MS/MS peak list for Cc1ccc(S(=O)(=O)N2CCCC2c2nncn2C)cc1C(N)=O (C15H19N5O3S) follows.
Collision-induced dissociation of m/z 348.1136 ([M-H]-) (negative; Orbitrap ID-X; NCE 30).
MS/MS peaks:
strong (>30%): 41.9981 [CNO-] 198.0231 [C8H8NO3S-]
medium (5-30%): 134.0610 [C8H8NO-]
